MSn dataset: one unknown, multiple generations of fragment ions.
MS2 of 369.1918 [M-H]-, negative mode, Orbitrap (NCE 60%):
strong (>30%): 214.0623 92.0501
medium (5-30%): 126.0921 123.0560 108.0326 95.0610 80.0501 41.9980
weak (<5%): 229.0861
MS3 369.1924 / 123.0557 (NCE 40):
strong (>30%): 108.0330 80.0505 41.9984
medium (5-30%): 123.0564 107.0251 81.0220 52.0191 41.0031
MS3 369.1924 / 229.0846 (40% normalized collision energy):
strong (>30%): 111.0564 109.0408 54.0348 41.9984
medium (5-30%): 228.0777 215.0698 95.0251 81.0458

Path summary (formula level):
C20H25N4O3-, minus C14H18N2O2 gives C6H7N2O-
C20H25N4O3-, minus C8H14NO gives C12H11N3O2-
- Which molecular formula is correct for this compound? C20H26N4O3
- Enter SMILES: Cc1c(NC(=O)CNC(=O)C2CCCCC2)c(=O)n(-c2ccccc2)n1C
